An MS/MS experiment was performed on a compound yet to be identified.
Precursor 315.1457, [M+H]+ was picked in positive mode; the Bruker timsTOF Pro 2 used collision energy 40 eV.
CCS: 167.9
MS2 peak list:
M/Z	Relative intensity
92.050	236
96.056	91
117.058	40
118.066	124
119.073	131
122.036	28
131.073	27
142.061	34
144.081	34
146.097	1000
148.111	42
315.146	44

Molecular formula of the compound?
C16H18N4O3
Canonical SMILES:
O=C(O)Cn1ccc(NC(=O)C2(c3cccnc3)CCCC2)n1
